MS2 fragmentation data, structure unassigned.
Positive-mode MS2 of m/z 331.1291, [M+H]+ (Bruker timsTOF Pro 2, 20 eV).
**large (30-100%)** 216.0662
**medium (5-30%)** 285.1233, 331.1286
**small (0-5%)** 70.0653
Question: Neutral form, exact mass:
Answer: 330.1216
Question: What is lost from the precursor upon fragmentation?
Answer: CH2O2 (formic acid (or H2O + CO)) to 285.1233
Question: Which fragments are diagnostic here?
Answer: 70.0653 = pyrrolinium (proline/pyrrolidine immonium)
Question: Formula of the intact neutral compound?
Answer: C17H18N2O5
Question: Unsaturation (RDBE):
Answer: 10
Question: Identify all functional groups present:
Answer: carboxylic acid, amide, imide, benzene ring, pyrrolidine
Question: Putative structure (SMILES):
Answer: O=C1CC(Cc2ccc(C(=O)N3CCCC3C(=O)O)cc2)C(=O)N1
Question: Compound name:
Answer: 1-{4-[(2,5-dioxopyrrolidin-3-yl)methyl]benzoyl}pyrrolidine-2-carboxylic acid
